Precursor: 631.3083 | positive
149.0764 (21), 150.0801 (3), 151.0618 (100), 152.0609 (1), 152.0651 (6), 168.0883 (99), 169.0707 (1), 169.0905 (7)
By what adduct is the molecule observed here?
[2M+H]+
Which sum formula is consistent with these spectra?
C16H18FN5O
Assign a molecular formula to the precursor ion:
C32H37F2N10O2+
Molecular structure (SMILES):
C(=O)(NC1CCCc2ccc(F)cc21)c1nc2n(n1)CCCN2
Instrument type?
Bruker timsTOF Pro 2
Which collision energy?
60 eV
Collision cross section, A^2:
263.6
